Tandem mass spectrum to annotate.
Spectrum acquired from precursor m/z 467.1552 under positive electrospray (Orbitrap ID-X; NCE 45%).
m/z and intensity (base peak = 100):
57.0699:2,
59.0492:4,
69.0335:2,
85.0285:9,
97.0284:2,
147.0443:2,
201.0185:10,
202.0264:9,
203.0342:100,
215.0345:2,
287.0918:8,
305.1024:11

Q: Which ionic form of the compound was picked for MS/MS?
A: [M+H]+
Q: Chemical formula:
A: C22H26O11
Q: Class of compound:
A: Coumarins and derivatives / Furanocoumarins
Q: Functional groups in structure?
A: alcohol; glycoside; benzene ring; furan
Q: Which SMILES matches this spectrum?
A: c1(=O)ccc2c(OCC(O)C(C)(C)OC3OC(CO)C(O)C(O)C3O)c3ccoc3cc2o1
